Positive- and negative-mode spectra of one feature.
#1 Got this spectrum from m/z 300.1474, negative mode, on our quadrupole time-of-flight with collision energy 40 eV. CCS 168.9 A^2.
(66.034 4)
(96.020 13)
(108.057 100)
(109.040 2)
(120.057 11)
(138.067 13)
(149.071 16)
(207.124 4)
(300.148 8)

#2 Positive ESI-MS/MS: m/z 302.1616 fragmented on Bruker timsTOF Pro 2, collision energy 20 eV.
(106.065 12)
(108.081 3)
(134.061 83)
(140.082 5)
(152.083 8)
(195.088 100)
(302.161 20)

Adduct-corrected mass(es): 301.1547 from 300.1474 as [M-H]-, 301.1543 from 302.1616 as [M+H]+.
Question: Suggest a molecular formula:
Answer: C15H19N5O2
Question: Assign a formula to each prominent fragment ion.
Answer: from the [M-H]- precursor, 149.071 C8H9N2O-, 138.067 C6H8N3O-, 120.057 C6H6N3-, 108.057 C5H6N3-, 96.020 C3H2N3O-
Question: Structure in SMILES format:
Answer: C(=O)(NCC1CCOC1c1ncn[nH]1)c1cccn1C1CC1
